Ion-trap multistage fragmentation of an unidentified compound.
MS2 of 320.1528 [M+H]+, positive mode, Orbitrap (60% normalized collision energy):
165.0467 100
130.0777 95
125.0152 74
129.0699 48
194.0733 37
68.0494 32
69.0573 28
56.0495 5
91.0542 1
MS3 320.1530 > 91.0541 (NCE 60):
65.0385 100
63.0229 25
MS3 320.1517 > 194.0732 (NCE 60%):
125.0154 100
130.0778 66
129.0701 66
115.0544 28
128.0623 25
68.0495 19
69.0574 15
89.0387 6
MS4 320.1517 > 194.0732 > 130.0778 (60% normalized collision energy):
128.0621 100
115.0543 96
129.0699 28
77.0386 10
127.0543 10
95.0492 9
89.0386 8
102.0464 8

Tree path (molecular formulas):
C17H23ClN3O+ -(C10H16ClN3O)-> C7H7+
C17H23ClN3O+ -(C6H10N2O)-> C11H13ClN+ -(CH3ClN)-> C10H10+
formula: C17H22ClN3O
smiles: CC(C)(C)c1nnc(CN2CCCC2c2ccccc2Cl)o1
